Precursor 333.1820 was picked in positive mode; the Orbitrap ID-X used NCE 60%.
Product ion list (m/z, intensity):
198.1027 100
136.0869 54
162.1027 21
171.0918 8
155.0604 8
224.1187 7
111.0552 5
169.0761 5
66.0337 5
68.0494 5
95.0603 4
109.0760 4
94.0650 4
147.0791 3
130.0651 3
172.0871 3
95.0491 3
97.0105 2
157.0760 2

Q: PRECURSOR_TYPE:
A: [M+H]+
Q: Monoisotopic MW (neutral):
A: 332.1749
Q: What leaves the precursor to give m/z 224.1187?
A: C5H7N3
Q: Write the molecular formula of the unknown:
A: C19H20N6
Q: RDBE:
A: 13
Q: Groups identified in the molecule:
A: benzene ring, piperazine, pyrimidine
Q: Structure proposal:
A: Cc1ccnc(N2CCN(c3ccc(-c4ccccc4)nn3)CC2)n1
Q: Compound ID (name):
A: 3-[4-(4-Methylpyrimidin-2-yl)piperazin-1-yl]-6-phenylpyridazine
